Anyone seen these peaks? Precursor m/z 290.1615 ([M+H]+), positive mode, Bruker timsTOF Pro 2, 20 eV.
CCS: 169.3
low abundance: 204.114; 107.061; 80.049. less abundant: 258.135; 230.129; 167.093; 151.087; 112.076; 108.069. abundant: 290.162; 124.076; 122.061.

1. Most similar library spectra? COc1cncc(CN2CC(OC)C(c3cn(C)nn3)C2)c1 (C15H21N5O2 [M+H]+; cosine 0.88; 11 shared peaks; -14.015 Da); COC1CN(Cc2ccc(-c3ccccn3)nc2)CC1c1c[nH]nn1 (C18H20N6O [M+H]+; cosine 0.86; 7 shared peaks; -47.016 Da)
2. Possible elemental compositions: C14H19N5O2 (+1.2 ppm), C9H22F3N5S (-2.0 ppm), C11H20FN5O3 (-2.7 ppm), C11H23ClF3N3 (+3.3 ppm), C12H18F3N5 (+9.7 ppm); 12 CHNOPSFCl formulas within 10 ppm
3. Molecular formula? C14H19N5O2
4. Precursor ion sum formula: C14H20N5O2+
5. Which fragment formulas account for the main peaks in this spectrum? 124.076 C7H10NO+, 122.061 C7H8NO+, 108.069 C6H8N2+
6. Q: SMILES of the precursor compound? COc1cncc(CN2CC(OC)C(c3c[nH]nn3)C2)c1
7. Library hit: 3-methoxy-5-{[(3S,4S)-3-methoxy-4-(1H-1,2,3-triazol-4-yl)pyrrolidin-1-yl]methyl}pyridine
